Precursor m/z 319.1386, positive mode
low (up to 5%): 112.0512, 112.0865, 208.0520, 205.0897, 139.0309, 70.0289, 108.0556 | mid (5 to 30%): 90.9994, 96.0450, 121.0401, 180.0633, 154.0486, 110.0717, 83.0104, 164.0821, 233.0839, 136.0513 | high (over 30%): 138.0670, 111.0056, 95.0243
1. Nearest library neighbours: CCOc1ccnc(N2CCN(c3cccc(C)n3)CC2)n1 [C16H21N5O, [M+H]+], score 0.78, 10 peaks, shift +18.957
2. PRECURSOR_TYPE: [M+H]+
3. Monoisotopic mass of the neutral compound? 318.1304
4. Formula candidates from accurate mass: C13H17F3N4O2 (+3.0 ppm), C15H26O3S2 (-3.2 ppm), C15H18N4O4 (-4.7 ppm); 45 CHNOPSFCl formulas within 10 ppm
5. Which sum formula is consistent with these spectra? C13H17F3N4O2
6. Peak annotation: 180.0633 C7H9F3NO+; 121.0401 C6H5N2O+; 111.0056 C3H2F3O+; 95.0243 C4H3N2O+; 90.9994 C3HF2O+
7. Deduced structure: CCOc1ccnc(N2CCN(C(=O)CC(F)(F)F)CC2)n1
8. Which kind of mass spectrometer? Bruker timsTOF Pro 2
9. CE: 60 eV
10. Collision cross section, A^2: 167.1
